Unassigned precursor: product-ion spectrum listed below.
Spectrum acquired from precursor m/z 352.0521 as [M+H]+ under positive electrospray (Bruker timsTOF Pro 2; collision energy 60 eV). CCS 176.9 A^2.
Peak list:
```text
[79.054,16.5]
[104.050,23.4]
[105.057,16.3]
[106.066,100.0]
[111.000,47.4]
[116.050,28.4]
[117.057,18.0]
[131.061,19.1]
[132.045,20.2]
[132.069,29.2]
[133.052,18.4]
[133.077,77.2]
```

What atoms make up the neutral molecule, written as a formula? C15H14ClN3O3S. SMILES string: NC(=O)N1CCc2ccc(NS(=O)(=O)c3ccccc3Cl)cc21.
